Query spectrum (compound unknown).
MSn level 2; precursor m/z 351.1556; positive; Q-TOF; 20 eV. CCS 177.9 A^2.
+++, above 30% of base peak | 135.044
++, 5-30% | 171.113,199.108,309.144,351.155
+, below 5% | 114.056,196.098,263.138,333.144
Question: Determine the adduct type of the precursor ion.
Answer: [M+H]+
Question: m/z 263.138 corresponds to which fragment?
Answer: C14H19N2O3+
Question: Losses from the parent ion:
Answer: C2H2O (ketene) to 309.144
Question: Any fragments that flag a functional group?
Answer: 135.044 = methylenedioxybenzyl or methoxybenzoyl
Question: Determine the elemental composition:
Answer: C17H22N2O6
Question: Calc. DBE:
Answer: 8
Question: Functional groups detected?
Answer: carboxylic acid; amide; methoxy; benzene ring; morpholine
Question: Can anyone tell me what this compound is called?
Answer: 2-(N-{[4-(2-methoxybenzoyl)morpholin-2-yl]methyl}acetamido)acetic acid
Question: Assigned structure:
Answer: COc1ccccc1C(=O)N1CCOC(CN(CC(=O)O)C(C)=O)C1
